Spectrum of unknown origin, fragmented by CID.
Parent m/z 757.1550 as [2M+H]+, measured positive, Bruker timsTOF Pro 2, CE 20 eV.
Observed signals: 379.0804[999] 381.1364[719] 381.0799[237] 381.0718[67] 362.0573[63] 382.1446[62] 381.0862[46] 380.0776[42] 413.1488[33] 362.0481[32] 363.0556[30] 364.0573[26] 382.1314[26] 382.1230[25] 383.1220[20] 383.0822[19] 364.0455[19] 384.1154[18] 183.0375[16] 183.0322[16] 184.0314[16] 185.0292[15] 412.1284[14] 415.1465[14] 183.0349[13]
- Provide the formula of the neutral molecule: C16H15ClN4O5
- Resolved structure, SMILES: COc1cc([N+](=O)[O-])ccc1NC(=O)CNc1ccc(Cl)c(C(N)=O)c1
